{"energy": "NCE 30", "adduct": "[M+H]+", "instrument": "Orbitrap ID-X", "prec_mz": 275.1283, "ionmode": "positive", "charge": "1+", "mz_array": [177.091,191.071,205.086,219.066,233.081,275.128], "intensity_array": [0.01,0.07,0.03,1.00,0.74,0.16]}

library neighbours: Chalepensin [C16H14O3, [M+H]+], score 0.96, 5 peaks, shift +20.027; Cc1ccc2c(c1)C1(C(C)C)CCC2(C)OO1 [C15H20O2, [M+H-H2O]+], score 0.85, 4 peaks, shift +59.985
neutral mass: 274.1205
formula: C16H18O4
fragments: 233.081 C13H13O4+
class: Phenylpropanoids and polyketides > Coumarins and derivatives
np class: Shikimates and Phenylpropanoids; Coumarins
smiles: C=CC(C)(C)c1cc2cc(OC)c(OC)cc2oc1=O
name: Rutacultin
main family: Rutaceae
